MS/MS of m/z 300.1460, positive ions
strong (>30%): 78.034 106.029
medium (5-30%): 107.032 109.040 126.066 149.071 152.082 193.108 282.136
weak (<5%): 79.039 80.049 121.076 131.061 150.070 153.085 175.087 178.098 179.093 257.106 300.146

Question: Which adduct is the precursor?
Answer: [M+H]+
Question: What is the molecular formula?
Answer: C15H17N5O2
Question: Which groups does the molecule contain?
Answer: amide; methoxy; pyridine; piperazine; pyrimidine
Question: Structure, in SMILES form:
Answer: COc1ccnc(N2CCN(C(=O)c3ccncc3)CC2)n1
Question: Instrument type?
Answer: Bruker timsTOF Pro 2
Question: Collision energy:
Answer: 40 eV
Question: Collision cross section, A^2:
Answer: 170.1
